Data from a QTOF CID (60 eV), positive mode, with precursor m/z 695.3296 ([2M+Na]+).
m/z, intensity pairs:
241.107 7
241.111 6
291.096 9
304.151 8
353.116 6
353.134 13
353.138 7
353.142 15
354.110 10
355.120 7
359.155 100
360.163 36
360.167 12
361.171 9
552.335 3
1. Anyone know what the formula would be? C18H20N6O
2. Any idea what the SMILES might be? Cc1cccc(-n2cc(C(=O)Nc3ccnn3C3CCCC3)nn2)c1
